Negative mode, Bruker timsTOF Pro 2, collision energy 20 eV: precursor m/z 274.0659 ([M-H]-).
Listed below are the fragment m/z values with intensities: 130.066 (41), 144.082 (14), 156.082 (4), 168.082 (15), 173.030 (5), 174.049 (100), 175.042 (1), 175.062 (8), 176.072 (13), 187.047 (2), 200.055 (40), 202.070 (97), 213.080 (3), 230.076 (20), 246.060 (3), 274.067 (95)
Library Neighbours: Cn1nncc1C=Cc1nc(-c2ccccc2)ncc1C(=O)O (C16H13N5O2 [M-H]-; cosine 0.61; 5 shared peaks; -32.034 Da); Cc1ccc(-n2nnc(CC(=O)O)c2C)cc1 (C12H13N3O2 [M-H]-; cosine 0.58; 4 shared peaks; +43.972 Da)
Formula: C13H13N3O2S
Groups: carboxylic acid, aniline nitrogen, benzene ring
Name: 1-[(1,2,3-thiadiazol-5-yl)methyl]-1,2,3,4-tetrahydroquinoline-5-carboxylic acid
Smiles: O=C(O)c1cccc2c1CCCN2Cc1cnns1
